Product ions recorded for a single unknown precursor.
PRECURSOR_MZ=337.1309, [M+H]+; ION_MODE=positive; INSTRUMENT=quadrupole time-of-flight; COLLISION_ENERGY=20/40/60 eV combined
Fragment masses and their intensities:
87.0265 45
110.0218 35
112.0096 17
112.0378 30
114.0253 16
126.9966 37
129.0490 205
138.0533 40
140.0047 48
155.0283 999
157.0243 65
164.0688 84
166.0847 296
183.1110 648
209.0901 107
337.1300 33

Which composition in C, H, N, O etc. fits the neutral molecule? C13H19F3N4OS
Which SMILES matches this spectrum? CCc1cnc(NC(=O)NCC2CCN(CC(F)(F)F)C2)s1
What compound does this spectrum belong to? 3-(5-ethyl-1,3-thiazol-2-yl)-1-{[1-(2,2,2-trifluoroethyl)pyrrolidin-3-yl]methyl}urea
